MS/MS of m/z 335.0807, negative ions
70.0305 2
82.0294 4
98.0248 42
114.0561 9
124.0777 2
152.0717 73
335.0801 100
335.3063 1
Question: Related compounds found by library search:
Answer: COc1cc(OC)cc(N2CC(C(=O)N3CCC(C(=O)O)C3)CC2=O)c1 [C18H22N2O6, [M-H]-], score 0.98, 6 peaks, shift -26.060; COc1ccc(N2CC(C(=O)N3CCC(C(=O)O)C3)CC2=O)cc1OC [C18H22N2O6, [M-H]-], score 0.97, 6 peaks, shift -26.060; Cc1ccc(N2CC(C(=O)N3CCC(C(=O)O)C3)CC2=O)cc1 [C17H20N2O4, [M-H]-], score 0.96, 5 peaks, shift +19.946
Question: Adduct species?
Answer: [M-H]-
Question: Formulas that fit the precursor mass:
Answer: C16H17ClN2O4 (+0.9 ppm), C9H13F5N4O4 (+6.8 ppm), C9H22ClFN4O2S2 (+6.9 ppm), C16H18Cl2N4 (-8.6 ppm), C12H13ClN8O2 (+8.9 ppm); 94 CHNOPSFCl formulas within 10 ppm
Question: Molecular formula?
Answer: C16H17ClN2O4
Question: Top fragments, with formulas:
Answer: 152.0717 C8H10NO2-; 114.0561 C5H8NO2-; 98.0248 C4H4NO2-; 82.0294 C4H4NO-
Question: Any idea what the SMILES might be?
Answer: O=C(O)C1CCN(C(=O)C2CC(=O)N(c3ccc(Cl)cc3)C2)C1
Question: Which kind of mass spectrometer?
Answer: Bruker timsTOF Pro 2
Question: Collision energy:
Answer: 20/40/60 eV combined
Question: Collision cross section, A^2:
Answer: 187.1
